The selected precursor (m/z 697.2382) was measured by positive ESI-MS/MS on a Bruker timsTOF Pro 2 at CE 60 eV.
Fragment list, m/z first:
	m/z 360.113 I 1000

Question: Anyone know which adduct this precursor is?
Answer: [2M+Na]+
Question: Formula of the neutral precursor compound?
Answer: C16H17F2N3O3
Question: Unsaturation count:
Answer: 9
